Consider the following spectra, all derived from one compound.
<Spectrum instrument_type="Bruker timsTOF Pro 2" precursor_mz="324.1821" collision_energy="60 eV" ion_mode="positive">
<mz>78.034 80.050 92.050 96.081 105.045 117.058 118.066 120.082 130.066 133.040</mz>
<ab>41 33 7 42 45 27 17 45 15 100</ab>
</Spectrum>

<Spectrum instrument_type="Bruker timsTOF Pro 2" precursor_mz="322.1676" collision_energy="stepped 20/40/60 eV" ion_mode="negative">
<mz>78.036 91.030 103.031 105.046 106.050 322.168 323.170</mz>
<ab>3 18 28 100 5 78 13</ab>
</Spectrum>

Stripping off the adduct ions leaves 323.1748 from 324.1821 as [M+H]+, 323.1749 from 322.1676 as [M-H]-.
1. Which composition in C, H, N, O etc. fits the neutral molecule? C18H21N5O
2. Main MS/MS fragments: from the [M+H]+ precursor, 133.040 C7H5N2O+; 120.082 C8H10N+; 105.045 C6H5N2+; 96.081 C6H10N+; 78.034 C5H4N+
3. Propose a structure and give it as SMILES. c1c(C#N)cc(C(=O)NCC2CCN(C)C2c2cccnc2)n1C
